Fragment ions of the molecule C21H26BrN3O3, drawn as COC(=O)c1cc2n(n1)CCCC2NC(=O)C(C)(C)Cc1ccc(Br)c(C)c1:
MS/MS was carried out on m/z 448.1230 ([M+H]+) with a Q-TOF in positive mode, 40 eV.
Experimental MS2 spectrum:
strong (>30%): 371.0760 [C19H20BrN2O+] 416.0980 [C20H23BrN3O2+]
medium (5-30%): 147.0560 [C8H7N2O+] 161.0719 [C9H9N2O+] 179.0825 [C9H11N2O2+] 343.0814
weak (<5%): 182.9811 [C8H8Br+]
Collision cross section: 191.1
